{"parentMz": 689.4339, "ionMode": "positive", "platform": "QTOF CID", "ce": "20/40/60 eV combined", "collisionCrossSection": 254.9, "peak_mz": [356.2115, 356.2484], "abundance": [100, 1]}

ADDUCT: [2M+Na]+
FORMULA: C19H28FN3O
PRECURSOR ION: C38H56F2N6NaO2+
